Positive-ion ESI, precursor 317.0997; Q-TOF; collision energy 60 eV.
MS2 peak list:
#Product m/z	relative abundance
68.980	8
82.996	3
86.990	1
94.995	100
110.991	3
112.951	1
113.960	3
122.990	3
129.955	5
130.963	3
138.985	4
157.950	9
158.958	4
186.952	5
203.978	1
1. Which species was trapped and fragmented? [M+H]+
2. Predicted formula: C13H20N2O3S2
3. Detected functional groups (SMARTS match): amide; sulfonamide; thiophene
4. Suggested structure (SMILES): Cc1sc(C(=O)N(CC(C)C)C2CC2)cc1S(N)(=O)=O
